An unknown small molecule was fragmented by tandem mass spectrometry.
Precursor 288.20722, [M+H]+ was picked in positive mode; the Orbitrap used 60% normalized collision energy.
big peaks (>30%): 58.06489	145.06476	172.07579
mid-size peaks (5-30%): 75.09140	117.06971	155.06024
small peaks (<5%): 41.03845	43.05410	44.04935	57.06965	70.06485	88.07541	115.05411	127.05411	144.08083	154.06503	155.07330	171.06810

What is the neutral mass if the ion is [M+H]+? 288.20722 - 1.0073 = 287.1999 Da.
Considering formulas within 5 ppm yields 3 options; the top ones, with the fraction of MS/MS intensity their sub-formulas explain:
C17H25N3O +0.6 ppm, 97%
C7H23F2N9O +2.0 ppm, 89%
C14H26FN3O2 -3.3 ppm, 31%
Looks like C17H25N3O is the answer: fragments fit, +0.6 ppm, RDBE 7.
Main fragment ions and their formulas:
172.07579 C11H10NO+, loss of C6H16N2
171.06810 C11H9NO+, loss of C6H17N2
144.08083 C10H10N+, loss of C7H16N2O
117.06971 C9H9+, loss of C8H17N3O
75.09140 C3H11N2+, loss of C14H15NO
58.06489 C3H8N+, loss of C14H18N2O
44.04935 C2H6N+, loss of C15H20N2O
Portions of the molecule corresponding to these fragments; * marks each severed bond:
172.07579 *Cc1c[nH]cc1-c1ccc(O*)cc1
171.06810 *Cc1c[nH]cc1-c1ccc(O*)cc1
144.08083 *c1ccc(-c2c[nH]cc2*)cc1
75.09140 *N(C)CCN
Formula C17H25N3O - structure CC(C)Oc1ccc(-c2c[nH]cc2CN(C)CCN)cc1.
